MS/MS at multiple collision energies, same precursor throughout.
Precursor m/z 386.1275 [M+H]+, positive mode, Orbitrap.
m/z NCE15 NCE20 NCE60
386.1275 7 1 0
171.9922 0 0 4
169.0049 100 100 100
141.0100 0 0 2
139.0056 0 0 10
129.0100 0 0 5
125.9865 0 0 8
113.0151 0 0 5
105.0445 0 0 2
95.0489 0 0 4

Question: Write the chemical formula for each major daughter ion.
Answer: 169.0049 C8H6ClO2+
Question: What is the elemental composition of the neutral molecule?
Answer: C20H20ClN3O3
Question: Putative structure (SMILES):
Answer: COc1ccc(Cl)cc1C(=O)N(Cc1nc(-c2ccccc2)no1)C(C)C
Question: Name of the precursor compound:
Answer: 5-chloro-N-isopropyl-2-methoxy-N-[(3-phenyl-1,2,4-oxadiazol-5-yl)methyl]benzamide
